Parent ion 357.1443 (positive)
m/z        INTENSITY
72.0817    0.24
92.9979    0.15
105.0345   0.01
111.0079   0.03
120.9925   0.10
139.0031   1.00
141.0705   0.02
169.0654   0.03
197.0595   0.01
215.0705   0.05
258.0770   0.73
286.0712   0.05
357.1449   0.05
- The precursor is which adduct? [M+H]+
- Neutral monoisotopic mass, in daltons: 356.1372
- Which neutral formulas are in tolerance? C19H20N2O5 (-0.6 ppm), C14H23F3N2O3S (-3.2 ppm), C14H24Cl2F2N4 (+6.8 ppm), C19H20F4O2 (-8.2 ppm), C9H19ClF2N10O (-8.3 ppm); 82 CHNOPSFCl formulas within 10 ppm
- Which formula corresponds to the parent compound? C19H20N2O5
- Deduce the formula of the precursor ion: C19H21N2O5+
- Determine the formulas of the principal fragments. 258.0770 C14H12NO4+, 139.0031 C6H3O4+, 120.9925 C6HO3+, 92.9979 C5HO2+, 72.0817 C4H10N+
- Double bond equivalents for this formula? 11
- State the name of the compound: 5-{[1-oxo-3-phenyl-1-(pyrrolidin-1-yl)propan-2-yl]carbamoyl}furan-3-carboxylic acid
- Identify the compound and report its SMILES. O=C(O)c1coc(C(=O)NC(Cc2ccccc2)C(=O)N2CCCC2)c1
- Which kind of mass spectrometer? Bruker timsTOF Pro 2
- Energy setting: stepped 20/40/60 eV
- CCS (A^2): 185.0
